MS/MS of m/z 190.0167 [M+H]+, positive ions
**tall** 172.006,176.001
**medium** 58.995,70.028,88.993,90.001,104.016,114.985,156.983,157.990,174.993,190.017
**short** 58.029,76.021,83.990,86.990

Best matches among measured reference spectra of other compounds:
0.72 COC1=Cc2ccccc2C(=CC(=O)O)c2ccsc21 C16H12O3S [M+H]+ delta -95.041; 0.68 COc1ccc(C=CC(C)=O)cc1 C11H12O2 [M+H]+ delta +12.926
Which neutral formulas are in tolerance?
C9H4ClN3 (+0.3 ppm), C4H9F2NOS2 (+0.3 ppm), C6H7NO4S (-0.8 ppm), C5H5FN3O2P (-4.9 ppm)
Assigned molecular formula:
C6H7NO4S
Structure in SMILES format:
COc1nsc(OC)c1C(=O)O
Instrument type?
Orbitrap ID-X
Energy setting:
NCE 30
